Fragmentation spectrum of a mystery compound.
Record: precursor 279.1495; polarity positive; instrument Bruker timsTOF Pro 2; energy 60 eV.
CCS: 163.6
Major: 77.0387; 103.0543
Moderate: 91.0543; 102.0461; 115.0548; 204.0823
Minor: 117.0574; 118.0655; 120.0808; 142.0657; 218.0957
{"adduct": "[M+H]+", "formula": "C18H18N2O", "smiles": "CC(=O)NCC(c1ccccc1)c1c[nH]c2ccccc12"}
